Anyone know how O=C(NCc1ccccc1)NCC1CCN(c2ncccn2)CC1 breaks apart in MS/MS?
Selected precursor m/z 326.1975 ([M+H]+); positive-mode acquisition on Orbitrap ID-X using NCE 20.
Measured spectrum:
219.1240 1000 C11H15N4O+ / 179.1291 350 C9H15N4+ / 326.1971 176 C18H24N5O+ / 205.1084 156 C10H13N4O+ / 176.1182 47 C10H14N3+ / 91.0540 35 C7H7+ / 193.1446 33 C10H17N4+ / 108.0806 20 C7H10N+
